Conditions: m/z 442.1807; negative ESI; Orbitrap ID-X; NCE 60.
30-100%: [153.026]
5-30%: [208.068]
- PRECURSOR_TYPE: [M-H]-
- Which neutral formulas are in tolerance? C21H23F2N7O2 (-0.3 ppm), C19H32ClF2NO6 (-1.5 ppm), C18H30ClN7O2S (+2.2 ppm), C18H29F4N3O3S (+3.2 ppm), C14H29N5O11 (+3.7 ppm); 78 CHNOPSFCl formulas within 5 ppm
- Composition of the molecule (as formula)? C21H23F2N7O2
- In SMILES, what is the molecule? CCOc1ccccc1NC(=O)N1CCN(Cc2nnnn2-c2ccc(F)c(F)c2)CC1
